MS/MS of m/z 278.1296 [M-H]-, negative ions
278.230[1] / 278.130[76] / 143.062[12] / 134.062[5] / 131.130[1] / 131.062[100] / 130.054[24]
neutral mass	279.1372
formula	C17H17N3O
precursor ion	C17H16N3O-
fragments	143.062 C9H7N2-; 131.062 C8H7N2-; 130.054 C8H6N2-
rdbe	11
name	N-[2-(1H-1,3-benzodiazol-2-yl)ethyl]-3-methylbenzamide
smiles	Cc1cccc(C(=O)NCCc2nc3ccccc3[nH]2)c1
instrument	Bruker timsTOF Pro 2
collision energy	stepped 20/40/60 eV
ccs	169.7
